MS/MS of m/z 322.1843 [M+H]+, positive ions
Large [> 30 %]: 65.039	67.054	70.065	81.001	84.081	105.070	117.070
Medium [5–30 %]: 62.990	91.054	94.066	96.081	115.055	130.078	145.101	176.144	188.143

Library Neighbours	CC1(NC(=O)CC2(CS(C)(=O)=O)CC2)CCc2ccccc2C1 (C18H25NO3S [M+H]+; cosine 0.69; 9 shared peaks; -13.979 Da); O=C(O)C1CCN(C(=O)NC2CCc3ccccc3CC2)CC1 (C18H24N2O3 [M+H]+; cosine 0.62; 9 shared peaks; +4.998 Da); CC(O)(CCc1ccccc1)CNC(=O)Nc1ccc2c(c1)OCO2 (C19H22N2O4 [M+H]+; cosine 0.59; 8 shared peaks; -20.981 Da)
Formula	C18H27NO2S
Fragments	117.070 C9H9+, 81.001 CH5O2S+, 67.054 C5H7+
Groups	sulfone, tertiary amine, benzene ring, piperidine
Smiles	Cc1ccccc1C1CCN(CC2(CS(C)(=O)=O)CC2)CC1
Name	1-{[1-(methanesulfonylmethyl)cyclopropyl]methyl}-4-(2-methylphenyl)piperidine
Instrument	Bruker timsTOF Pro 2
Collision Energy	60 eV
Ccs	178.1
